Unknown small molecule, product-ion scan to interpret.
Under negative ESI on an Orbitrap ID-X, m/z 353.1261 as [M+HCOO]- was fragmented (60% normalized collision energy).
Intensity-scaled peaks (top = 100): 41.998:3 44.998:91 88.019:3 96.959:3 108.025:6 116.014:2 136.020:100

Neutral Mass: 308.1285
Precursor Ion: C15H18FN4O5-
Fragments: 136.020 C7H3FNO-, 108.025 C6H3FN-, 88.019 C6H2N-
Diagnostic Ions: 41.998 = cyanate
Formula: C14H17FN4O3
Rdbe: 8
Groups: primary amine, urea, benzene ring, morpholine, aryl fluoride
Smiles: NCC1CN(C(=O)NCc2noc3ccc(F)cc23)CCO1
